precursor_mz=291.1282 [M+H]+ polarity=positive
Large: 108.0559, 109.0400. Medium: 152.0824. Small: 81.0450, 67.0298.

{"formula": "C14H18N4OS", "smiles": "Cc1cc(C(=O)NCCN2CCc3sccc3C2)[nH]n1", "instrument": "Bruker timsTOF Pro 2", "collision_energy": "60 eV", "ccs": "168.8"}
